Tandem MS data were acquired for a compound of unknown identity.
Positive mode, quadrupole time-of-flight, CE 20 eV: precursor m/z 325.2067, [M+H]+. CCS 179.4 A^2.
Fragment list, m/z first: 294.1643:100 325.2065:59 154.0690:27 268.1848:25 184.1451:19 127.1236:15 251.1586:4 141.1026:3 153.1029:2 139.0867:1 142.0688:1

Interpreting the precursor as [M+H]+ gives M = 325.2067 - 1.0073, i.e. 324.1994 Da.
Of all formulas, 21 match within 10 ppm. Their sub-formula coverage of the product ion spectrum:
C16H28N4OS +3.2 ppm, 100%
C15H30ClFN2O2 +4.4 ppm, 73%
C14H30FN2O3P +5.0 ppm, 72%
C9H25FN10S +8.0 ppm, 36%
C16H28N4OS explains m/z 154.0690 as C8H12NS+, a fragment for which C15H30ClFN2O2 has no subformula.
The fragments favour C16H28N4OS (+3.2 ppm; RDBE 5).
Assign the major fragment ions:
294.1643 C15H24N3OS+, loss of methylamine (CH5N)
268.1848 C14H26N3S+, loss of C2H3NO
251.1586 C14H23N2S+, loss of C2H6N2O
184.1451 C9H18N3O+, loss of C7H11NS
154.0690 C8H12NS+, loss of C8H17N3O
127.1236 C7H15N2+, loss of C9H14N2OS
Suggested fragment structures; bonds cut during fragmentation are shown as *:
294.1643 *C(=O)NCC1CCCCN1Cc1nc(C(C)(C)C)cs1
268.1848 *NCC1CCCCN1Cc1nc(C(C)(C)C)cs1
251.1586 *CC1CCCCN1Cc1nc(C(C)(C)C)cs1
184.1451 *CN1CCCCC1CNC(=O)NC
Best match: CNC(=O)NCC1CCCCN1Cc1nc(C(C)(C)C)cs1 [C16H28N4OS]
